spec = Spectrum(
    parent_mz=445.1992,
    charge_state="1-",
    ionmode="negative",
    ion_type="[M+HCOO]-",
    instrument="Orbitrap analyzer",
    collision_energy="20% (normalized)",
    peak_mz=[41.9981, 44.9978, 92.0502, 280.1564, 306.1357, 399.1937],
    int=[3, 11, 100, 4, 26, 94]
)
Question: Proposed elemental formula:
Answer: C23H24N6O
Question: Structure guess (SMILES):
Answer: O=C(Nc1ccccc1)N1CCC(Nc2nc(-c3cccnc3)nc3c2CCC3)C1
